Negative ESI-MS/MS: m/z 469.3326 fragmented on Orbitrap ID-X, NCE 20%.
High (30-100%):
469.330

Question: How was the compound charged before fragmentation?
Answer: [M-H]-
Question: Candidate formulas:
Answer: C30H46O4 (+0.6 ppm), C23H43F5N4 (-1.9 ppm), C31H42N4 (-2.3 ppm), C20H47FN6O3S (-3.3 ppm); 24 CHNOPSFCl formulas within 5 ppm
Question: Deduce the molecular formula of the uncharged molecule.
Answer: C30H46O4
Question: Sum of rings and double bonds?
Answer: 8
